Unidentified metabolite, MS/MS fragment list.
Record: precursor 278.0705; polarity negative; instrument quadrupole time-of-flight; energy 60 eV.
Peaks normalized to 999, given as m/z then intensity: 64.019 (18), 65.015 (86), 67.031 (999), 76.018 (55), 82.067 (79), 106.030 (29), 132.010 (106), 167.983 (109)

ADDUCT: [M-H]-
NEUTRAL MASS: 279.0775
PRECURSOR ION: C13H13ClN3O2-
FORMULA: C13H14ClN3O2
RDBE: 8
GROUPS: amide, phenol, benzene ring, pyrazole, aryl chloride
SMILES: CC(C)n1nccc1C(=O)Nc1ccc(O)c(Cl)c1
